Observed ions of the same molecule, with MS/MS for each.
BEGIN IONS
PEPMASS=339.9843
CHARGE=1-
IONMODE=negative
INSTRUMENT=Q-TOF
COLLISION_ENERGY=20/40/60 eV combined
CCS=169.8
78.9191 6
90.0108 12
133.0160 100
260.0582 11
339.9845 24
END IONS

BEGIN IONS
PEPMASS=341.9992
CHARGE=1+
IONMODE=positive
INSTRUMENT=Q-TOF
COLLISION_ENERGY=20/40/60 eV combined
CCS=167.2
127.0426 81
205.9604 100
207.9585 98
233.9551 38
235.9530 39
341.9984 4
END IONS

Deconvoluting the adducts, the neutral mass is 340.9916 from 339.9843 as [M-H]-, 340.9919 from 341.9992 as [M+H]+.
Question: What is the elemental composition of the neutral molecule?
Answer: C14H8BrN5O
Question: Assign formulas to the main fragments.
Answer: from the [M+H]+ precursor, 233.9551 C10H5BrNO+, 205.9604 C9H5BrN+, 127.0426 C9H5N+
Question: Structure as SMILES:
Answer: N#Cc1cn[nH]c1NC(=O)c1nc2ccccc2cc1Br
Question: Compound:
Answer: 3-bromo-N-(4-cyano-1H-pyrazol-5-yl)quinoline-2-carboxamide
